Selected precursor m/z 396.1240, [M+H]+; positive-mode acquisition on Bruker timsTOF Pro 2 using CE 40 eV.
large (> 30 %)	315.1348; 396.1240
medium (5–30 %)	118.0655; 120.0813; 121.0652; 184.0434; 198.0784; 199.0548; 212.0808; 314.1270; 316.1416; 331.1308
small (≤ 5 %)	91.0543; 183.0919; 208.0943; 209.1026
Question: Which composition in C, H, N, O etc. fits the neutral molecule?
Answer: C18H17N7O2S
Question: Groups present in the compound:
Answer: sulfonamide; benzene ring; pyridine
Question: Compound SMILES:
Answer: c1cc(S(N)(=O)=O)c(C)cc1CNc1ccc2nnc(-c3ccccn3)n2n1
Question: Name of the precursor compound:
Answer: 2-methyl-4-({[3-(pyridin-2-yl)-[1,2,4]triazolo[4,3-b]pyridazin-6-yl]amino}methyl)benzene-1-sulfonamide
